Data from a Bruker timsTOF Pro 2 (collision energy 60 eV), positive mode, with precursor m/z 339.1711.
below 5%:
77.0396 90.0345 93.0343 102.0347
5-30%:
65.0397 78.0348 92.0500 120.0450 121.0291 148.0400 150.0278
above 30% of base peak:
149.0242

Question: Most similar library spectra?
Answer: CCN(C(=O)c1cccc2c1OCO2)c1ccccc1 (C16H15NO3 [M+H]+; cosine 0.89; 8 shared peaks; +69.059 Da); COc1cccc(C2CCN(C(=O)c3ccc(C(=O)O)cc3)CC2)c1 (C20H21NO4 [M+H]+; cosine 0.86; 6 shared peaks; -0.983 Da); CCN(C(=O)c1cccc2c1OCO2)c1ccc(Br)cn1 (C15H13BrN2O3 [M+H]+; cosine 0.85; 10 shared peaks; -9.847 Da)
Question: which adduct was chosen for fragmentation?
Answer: [M+H]+
Question: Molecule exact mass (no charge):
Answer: 338.1630
Question: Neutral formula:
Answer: C20H22N2O3
Question: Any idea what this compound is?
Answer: N-(cyclohexylmethyl)-N-(pyridin-2-yl)-1,3-dioxaindane-4-carboxamide
Question: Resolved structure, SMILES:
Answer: O=C(c1cccc2c1OCO2)N(CC1CCCCC1)c1ccccn1
